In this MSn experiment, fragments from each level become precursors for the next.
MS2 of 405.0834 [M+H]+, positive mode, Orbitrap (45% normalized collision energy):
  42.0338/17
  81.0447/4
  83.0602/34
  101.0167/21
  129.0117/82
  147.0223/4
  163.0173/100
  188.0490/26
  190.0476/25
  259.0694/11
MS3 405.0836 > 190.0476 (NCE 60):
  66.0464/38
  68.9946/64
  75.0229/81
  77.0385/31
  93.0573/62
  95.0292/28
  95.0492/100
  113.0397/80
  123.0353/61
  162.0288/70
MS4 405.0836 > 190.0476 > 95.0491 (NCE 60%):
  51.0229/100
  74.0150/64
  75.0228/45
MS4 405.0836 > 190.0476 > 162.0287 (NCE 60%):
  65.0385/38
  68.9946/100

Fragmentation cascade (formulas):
C15H16F3N4O4S+ -(C7H9N3O3S)-> C8H7F3NO+ -(C2F3N)-> C6H7O+
C15H16F3N4O4S+ -(C7H9N3O3S)-> C8H7F3NO+ -(CH2N)-> C7H5F3O+
Formula: C15H15F3N4O4S
Smiles: Cn1cnc(S(=O)(=O)NC2CCN(c3cccc(OC(F)(F)F)c3)C2=O)c1
